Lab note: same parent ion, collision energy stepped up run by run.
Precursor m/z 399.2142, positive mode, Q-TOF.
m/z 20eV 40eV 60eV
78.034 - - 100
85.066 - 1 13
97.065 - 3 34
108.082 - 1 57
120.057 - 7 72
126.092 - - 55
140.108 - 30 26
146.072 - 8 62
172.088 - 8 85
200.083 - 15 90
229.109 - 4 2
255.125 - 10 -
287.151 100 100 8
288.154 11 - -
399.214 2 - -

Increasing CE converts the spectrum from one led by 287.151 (C15H19N4O2+) to one led by 78.034 (C5H4N+).
ADDUCT: [M+H]+
FRAGMENTS: 287.151 C15H19N4O2+, 255.125 C14H15N4O+, 200.083 C11H10N3O+, 172.088 C10H10N3+, 146.072 C8H8N3+, 140.108 C8H14NO+, 120.057 C6H6N3+, 97.065 C6H9O+
FORMULA: C20H26N6O3
SMILES: COC1(c2nc(-c3ccccn3)no2)CCN(C(C)c2nc(C(C)C)no2)CC1
